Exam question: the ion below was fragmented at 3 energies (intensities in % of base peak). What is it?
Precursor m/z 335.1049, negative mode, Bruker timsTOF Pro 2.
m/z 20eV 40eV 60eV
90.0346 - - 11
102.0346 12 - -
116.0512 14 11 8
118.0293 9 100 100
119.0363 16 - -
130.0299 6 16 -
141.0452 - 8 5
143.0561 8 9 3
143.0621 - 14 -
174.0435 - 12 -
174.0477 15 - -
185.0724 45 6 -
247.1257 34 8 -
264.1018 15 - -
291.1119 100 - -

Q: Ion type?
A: [M-H]-
Q: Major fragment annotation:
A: 264.1018 C17H14NO2-, 247.1257 C17H15N2-, 185.0724 C11H9N2O-, 174.0435 C9H6N2O2-, 143.0621 C9H7N2-, 130.0299 C8H4NO-, 118.0293 C7H4NO-, 116.0512 C8H6N-
Q: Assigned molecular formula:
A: C19H16N2O4
Q: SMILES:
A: O=C(O)C1c2ccccc2CCN1C(=O)Cc1noc2ccccc12
